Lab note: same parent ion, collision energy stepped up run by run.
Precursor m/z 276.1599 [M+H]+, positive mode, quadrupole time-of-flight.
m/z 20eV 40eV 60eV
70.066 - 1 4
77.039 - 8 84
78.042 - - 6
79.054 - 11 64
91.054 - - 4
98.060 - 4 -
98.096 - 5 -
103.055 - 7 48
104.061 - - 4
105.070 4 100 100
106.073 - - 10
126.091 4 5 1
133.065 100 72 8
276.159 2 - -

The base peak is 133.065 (C9H9O+) when the collision energy is low and 105.070 (C8H9+) when it is high.
Question: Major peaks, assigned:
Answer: 133.065 C9H9O+, 105.070 C8H9+, 103.055 C8H7+, 79.054 C6H7+, 77.039 C6H5+
Question: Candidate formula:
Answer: C16H21NO3
Question: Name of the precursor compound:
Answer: (1-ethyl-5-oxopyrrolidin-3-yl)methyl 2,3-dimethylbenzoate
Question: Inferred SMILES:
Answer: CCN1CC(COC(=O)c2cccc(C)c2C)CC1=O
